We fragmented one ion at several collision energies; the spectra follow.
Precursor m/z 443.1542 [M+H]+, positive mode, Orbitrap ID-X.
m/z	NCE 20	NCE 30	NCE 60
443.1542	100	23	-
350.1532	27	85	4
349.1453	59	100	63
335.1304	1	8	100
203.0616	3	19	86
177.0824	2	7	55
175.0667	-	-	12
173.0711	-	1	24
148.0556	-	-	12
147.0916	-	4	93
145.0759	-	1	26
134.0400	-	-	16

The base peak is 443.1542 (C22H24FN4O3S+) when the collision energy is low and 335.1304 (C19H16FN4O+) when it is high.
For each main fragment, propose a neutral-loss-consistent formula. 349.1453 C20H18FN4O+; 335.1304 C19H16FN4O+; 203.0616 C11H8FN2O+; 177.0824 C10H10FN2+; 175.0667 C10H8FN2+; 173.0711 C10H9N2O+; 147.0916 C9H11N2+; 145.0759 C9H9N2+. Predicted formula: C22H23FN4O3S. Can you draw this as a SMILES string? CCS(=O)(=O)N1CCCc2cc(NC(=O)c3cc(-c4ccc(F)cc4)nn3C)ccc21.
